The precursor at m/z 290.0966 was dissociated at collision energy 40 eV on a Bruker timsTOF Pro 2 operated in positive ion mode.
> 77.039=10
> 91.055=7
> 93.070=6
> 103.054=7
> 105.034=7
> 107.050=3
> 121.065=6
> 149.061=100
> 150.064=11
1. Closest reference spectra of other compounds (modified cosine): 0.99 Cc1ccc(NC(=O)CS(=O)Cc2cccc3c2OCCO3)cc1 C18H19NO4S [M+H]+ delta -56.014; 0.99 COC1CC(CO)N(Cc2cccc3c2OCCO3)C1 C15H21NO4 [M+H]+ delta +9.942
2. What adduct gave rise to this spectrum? [M+H]+
3. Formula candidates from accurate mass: C9H18F3N3S2 (-0.3 ppm), C14H15N3O2S (+2.9 ppm), C11H13F2N3O4 (+6.6 ppm), C16H13F2NO2 (-7.3 ppm), C11H19N3O2S2 (-8.8 ppm); 39 CHNOPSFCl formulas within 10 ppm
4. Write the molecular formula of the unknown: C14H15N3O2S
5. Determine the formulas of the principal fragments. 149.061 C9H9O2+; 105.034 C7H5O+; 103.054 C8H7+; 91.055 C7H7+; 77.039 C6H5+
6. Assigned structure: c1cc(CNc2nc(C3CC3)ns2)c2c(c1)OCCO2
7. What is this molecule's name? 3-cyclopropyl-N-[(2,3-dihydro-1,4-benzodioxin-5-yl)methyl]-1,2,4-thiadiazol-5-amine
